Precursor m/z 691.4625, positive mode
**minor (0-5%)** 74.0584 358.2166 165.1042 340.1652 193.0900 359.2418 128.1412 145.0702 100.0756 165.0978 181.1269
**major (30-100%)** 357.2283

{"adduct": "[2M+Na]+", "formula": "C18H30N4O2", "fragments": "74.0584 C3H8NO+", "smiles": "Cn1nccc1C1CC(NC(=O)NC2CC(C(C)(C)C)C2)CCO1", "name": "3-(3-tert-butylcyclobutyl)-1-[2-(1-methyl-1H-pyrazol-5-yl)oxan-4-yl]urea", "instrument": "Bruker timsTOF Pro 2", "collision_energy": "60 eV", "ccs": "276.2"}
